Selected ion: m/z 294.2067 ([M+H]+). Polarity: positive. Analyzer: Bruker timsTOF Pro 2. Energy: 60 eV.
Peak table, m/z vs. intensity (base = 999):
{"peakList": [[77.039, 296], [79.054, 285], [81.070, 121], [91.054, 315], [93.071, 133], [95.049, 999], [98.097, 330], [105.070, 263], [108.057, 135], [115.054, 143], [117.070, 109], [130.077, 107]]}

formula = C17H27NO3
smiles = Cc1ccc(C2CC(C)CCN2C(=O)CC(O)C(C)C)o1
